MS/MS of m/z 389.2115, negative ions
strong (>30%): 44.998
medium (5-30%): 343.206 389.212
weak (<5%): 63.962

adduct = [M+HCOO]-
formula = C17H32N2O3S
fragments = 343.206 C17H31N2O3S-; 63.962 O2S-
smiles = CCCCC1CCC(CNC(=O)NCC2CCS(=O)(=O)C2)CC1
instrument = Orbitrap ID-X
collision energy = stepped or merged NCE 15/20/60
